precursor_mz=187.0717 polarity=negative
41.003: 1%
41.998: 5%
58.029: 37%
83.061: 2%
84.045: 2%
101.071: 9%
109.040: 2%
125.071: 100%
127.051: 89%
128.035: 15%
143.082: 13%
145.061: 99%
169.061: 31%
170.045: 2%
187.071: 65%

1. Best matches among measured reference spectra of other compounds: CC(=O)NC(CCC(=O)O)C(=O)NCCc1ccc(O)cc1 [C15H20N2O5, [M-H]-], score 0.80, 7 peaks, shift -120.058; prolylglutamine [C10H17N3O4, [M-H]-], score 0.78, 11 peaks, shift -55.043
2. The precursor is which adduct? [M-H]-
3. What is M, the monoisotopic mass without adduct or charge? 188.0797
4. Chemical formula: C7H12N2O4
5. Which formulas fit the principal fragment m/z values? 169.061 C7H9N2O3-; 145.061 C5H9N2O3-; 143.082 C6H11N2O2-; 128.035 C5H6NO3-; 127.051 C5H7N2O2-; 125.071 C6H9N2O-; 101.071 C4H9N2O-; 58.029 C2H4NO-
6. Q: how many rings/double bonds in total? 3
7. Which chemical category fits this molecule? Organic acids and derivatives > Carboxylic acids and derivatives > Amino acids, peptides, and analogues
8. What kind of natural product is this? Amino acids and Peptides > Small peptides
9. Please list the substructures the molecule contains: carboxylic acid, amide
10. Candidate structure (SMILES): CC(=O)NC(CCC(N)=O)C(=O)O
11. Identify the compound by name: N-Acetyl-L-glutamine
12. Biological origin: Caenorhabditis elegans
13. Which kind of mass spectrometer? Orbitrap ID-X
14. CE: NCE 20
